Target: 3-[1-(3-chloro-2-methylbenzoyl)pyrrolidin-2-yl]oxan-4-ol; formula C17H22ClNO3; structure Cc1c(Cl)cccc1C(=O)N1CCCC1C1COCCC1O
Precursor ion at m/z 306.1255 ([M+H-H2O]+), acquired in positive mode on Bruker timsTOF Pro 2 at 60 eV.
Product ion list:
**high (over 30%)** 125.016 [C7H6Cl+]
**mid (5 to 30%)** 153.011 [C8H6ClO+], 89.039 [C7H5+], 98.999
